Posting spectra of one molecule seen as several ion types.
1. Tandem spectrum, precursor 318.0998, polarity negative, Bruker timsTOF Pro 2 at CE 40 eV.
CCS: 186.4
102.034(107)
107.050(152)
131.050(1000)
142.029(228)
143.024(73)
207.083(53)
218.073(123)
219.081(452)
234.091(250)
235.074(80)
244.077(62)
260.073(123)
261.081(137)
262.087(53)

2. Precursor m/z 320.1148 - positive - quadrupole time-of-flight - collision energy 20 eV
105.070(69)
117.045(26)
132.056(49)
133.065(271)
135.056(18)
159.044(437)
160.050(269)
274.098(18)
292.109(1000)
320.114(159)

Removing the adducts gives 319.1071 from 318.0998 as [M-H]-; 319.1075 from 320.1148 as [M+H]+.
FORMULA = C17H13N5O2
FRAGMENTS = from the [M+H]+ precursor, 159.044 C10H7O2+; 133.065 C9H9O+; 105.070 C8H9+
SMILES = n1nn[nH]c1-c1cccc(NC(=O)c2cc3cccc(C)c3o2)c1
